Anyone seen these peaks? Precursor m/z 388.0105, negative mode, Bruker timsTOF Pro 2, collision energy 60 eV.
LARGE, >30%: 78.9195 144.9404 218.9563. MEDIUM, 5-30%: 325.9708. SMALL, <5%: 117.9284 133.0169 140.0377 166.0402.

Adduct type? [M-H]-. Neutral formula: C17H13BrFN3O2. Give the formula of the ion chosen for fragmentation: C17H12BrFN3O2-. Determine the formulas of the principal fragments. 218.9563 C9H4BrN2-, 144.9404 C3H2BrN2-, 78.9195 Br-. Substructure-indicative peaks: 78.9195 = bromide. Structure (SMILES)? COc1ccc(F)c(NC(=O)c2cccc(-n3cc(Br)cn3)c2)c1.
